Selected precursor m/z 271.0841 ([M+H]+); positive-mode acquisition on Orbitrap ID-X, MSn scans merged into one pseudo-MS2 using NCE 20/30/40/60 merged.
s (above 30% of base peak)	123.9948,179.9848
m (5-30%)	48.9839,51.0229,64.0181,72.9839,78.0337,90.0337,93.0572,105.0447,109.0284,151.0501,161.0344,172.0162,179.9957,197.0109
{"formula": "C12H15ClN2O3", "fragments": "179.9848 C8H3ClNO2+, 161.0344 C8H5N2O2+, 123.9948 C6H3ClN+", "smiles": "CC(C)(C)NC(=O)Nc1cc(C(=O)O)ccc1Cl", "name": "3-[(tert-butylcarbamoyl)amino]-4-chlorobenzoic acid"}
